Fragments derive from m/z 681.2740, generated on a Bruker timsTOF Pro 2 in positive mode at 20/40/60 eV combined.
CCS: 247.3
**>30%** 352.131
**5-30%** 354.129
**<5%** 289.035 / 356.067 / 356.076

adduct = [2M+Na]+
formula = C14H23N3O4S
rdbe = 5
